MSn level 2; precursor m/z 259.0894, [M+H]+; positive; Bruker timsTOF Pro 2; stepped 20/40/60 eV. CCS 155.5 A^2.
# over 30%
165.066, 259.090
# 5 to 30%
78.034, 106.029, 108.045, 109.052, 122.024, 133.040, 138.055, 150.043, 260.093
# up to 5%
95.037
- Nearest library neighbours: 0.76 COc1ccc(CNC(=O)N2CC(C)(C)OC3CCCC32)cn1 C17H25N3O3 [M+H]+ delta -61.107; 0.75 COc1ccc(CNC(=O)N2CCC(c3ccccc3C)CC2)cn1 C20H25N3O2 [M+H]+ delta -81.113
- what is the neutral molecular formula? C11H12F2N2O3
- Annotate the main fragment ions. 150.043 C7H6N2O2+; 138.055 C7H8NO2+; 133.040 C7H5N2O+; 109.052 C6H7NO+; 108.045 C6H6NO+; 106.029 C6H4NO+; 95.037 C5H5NO+; 78.034 C5H4N+
- Interpret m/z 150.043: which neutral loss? C4H7F2O
- Candidate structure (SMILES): n1cc(C(=O)N2CC(O)(C(F)F)C2)ccc1OC
